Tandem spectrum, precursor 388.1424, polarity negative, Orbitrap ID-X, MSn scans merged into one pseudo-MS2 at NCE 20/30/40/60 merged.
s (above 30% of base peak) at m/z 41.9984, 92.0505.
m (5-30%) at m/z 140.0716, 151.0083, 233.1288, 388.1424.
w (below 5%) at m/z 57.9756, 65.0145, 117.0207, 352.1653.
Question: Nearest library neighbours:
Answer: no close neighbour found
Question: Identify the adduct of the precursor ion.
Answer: [M+Cl]-
Question: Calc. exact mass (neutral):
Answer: 353.1739
Question: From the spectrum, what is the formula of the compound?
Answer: C20H23N3O3
Question: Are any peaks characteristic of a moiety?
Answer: 41.9984 = cyanate
Question: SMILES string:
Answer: O=C(Nc1ccccc1)NC1CCCC(OC(=O)Nc2ccccc2)C1
